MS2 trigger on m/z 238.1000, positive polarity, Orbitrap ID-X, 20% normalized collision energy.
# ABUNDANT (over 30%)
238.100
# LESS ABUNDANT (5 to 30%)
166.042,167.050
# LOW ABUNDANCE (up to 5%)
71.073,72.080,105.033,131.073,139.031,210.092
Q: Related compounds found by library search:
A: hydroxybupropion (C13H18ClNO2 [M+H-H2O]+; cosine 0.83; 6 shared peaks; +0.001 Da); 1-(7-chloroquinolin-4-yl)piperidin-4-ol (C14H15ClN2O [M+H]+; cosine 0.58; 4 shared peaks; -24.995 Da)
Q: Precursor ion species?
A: [M+H-H2O]+
Q: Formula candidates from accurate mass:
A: C13H18ClNO2 (+2.7 ppm), C12H18NO3P (+3.4 ppm), C11H17N3O2S (-3.4 ppm); 8 CHNOPSFCl formulas within 5 ppm
Q: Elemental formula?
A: C13H18ClNO2
Q: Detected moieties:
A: alcohol, secondary amine, benzene ring, morpholine, aryl chloride
Q: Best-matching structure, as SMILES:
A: CC1NC(C)(C)COC1(O)c1cccc(Cl)c1
Q: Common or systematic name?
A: Radafaxine
